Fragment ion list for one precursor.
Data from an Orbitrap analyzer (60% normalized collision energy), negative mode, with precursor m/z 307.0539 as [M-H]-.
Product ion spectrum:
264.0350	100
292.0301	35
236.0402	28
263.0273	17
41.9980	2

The [M-H]- assignment implies a neutral mass of 307.0539 + 1.0073 = 308.0612 Da.
Candidate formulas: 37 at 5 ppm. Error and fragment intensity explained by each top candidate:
C9H16N4O4S2 -0.4 ppm, 100%
C14H10F2N2O4 +1.0 ppm, 100%
C17H12N2O2S -2.5 ppm, 100%
C11H11F3N2O5 -2.7 ppm, 100%
Fragment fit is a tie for C17H12N2O2S and C9H16N4O4S2. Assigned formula C17H12N2O2S (-2.5 ppm, RDBE 13).
My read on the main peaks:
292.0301 C16H8N2O2S-, loss of a methyl radical (CH3)
264.0350 C15H8N2OS-, loss of C2H3O
263.0273 C15H7N2OS-, loss of C2H4O
Portions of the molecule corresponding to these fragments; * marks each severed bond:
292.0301 *Oc1cccc(-c2cc(-c3cccs3)c(C#N)c(=O)[nH]2)c1
The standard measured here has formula C17H12N2O2S and structure COc1cccc(-c2cc(-c3cccs3)c(C#N)c(=O)[nH]2)c1.
